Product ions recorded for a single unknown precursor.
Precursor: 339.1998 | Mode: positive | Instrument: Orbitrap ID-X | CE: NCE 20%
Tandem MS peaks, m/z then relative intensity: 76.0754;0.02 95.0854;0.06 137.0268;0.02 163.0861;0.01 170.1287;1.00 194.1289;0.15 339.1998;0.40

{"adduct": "[M+H]+", "neutral_mass": "338.1930", "formula": "C14H25F3N4O2", "rdbe": "3", "name": "N-[(1,4-dimethylpiperazin-2-yl)methyl]-4-hydroxy-4-(trifluoromethyl)piperidine-1-carboxamide", "smiles": "CN1CCN(C)C(CNC(=O)N2CCC(O)(C(F)(F)F)CC2)C1"}
